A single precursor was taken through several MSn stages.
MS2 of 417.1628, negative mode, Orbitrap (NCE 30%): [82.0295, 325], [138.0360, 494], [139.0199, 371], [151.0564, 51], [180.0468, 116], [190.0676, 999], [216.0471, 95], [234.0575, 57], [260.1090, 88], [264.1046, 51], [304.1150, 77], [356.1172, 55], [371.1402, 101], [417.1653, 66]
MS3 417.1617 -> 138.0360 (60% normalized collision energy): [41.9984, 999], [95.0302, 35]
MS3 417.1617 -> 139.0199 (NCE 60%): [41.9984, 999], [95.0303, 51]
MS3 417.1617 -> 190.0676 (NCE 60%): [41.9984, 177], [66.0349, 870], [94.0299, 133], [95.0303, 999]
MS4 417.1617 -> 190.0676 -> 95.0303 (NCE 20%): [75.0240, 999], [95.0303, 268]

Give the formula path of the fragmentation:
C25H22FN2O3- -(C18H17NO2)-> C7H5FNO-
C25H22FN2O3- -(C14H13NO2)-> C11H9FNO- -(C5H5NO)-> C6H4F-
1. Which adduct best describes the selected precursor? [M-H]-
2. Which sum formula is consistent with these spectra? C25H23FN2O3
3. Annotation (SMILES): O=C(NCc1ccc(-c2ccccc2)cc1)C1CC(O)CN1C(=O)c1ccc(F)cc1
